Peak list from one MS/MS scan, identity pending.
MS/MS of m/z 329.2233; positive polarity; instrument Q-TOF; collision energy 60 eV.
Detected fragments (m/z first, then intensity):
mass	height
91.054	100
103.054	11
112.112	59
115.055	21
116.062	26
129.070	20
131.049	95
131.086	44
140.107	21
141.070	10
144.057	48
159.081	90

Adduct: [M+H]+
Formula: C20H28N2O2
Smiles: CCc1oc2ccccc2c1CN(C)C(=O)C1(C)CCN(C)CC1
